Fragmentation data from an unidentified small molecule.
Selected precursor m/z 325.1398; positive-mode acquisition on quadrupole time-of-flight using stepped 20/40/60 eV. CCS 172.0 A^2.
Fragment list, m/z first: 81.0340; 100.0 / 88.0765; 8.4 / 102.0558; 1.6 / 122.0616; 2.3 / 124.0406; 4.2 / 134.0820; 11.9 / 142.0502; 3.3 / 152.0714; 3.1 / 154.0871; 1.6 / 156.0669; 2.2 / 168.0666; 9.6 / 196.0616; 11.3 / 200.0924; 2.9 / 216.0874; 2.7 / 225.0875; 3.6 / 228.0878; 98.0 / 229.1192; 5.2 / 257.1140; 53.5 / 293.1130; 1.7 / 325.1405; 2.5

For [M+H]+ the neutral molecule weighs 325.1398 - 1.0073 = 324.1325.
The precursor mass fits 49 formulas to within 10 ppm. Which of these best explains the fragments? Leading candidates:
C15H20N2O6 +1.2 ppm, 100%
C13H22F2N2O3S +1.9 ppm, 100%
C9H21N6O5P +4.4 ppm, 97%
C16H21FN2O2S +5.4 ppm, 92%
Result: C15H20N2O6 (+1.2 ppm, RDBE 7). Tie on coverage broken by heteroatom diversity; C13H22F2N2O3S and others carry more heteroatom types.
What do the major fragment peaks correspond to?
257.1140 C11H17N2O5+, loss of C4H4O
229.1192 C10H17N2O4+, loss of C5H4O2
228.0878 C10H14NO5+, loss of C5H7NO
196.0616 C9H10NO4+, loss of C6H11NO2
168.0666 C8H10NO3+, loss of C7H11NO3
134.0820 C5H12NO3+, loss of C10H9NO3
124.0406 C6H6NO2+, loss of C9H15NO4
88.0765 C4H10NO+, loss of C11H11NO5
81.0340 C5H5O+, loss of C10H16N2O5
Candidate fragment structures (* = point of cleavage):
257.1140 *CN1CC(C(=O)N(CCOC)CC(=O)O)CC1=O
228.0878 *CC(CC(*)=O)C(=O)N(CCOC)CC(=O)O
134.0820 *N(CCOC)CC(=O)O
88.0765 *CN(*)CCOC
Correct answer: COCCN(CC(=O)O)C(=O)C1CC(=O)N(Cc2ccco2)C1 with formula C15H20N2O6
